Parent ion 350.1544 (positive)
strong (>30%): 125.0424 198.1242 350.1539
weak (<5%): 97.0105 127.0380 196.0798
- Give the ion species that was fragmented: [M+H]+
- Formula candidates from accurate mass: C17H23N3O3S (+3.2 ppm), C10H17F6N7 (+6.2 ppm), C22H23NOS (-8.3 ppm); 58 CHNOPSFCl formulas within 10 ppm
- What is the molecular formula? C17H23N3O3S
- Fragment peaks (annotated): 198.1242 C9H16N3O2+, 125.0424 C7H9S+
- Structure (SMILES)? CC(C)c1nnc(C2CN(C(=O)C(C)(C)c3cccs3)CCO2)o1
- Which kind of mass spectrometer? Bruker timsTOF Pro 2
- Which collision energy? 20 eV
- Collision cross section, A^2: 177.1
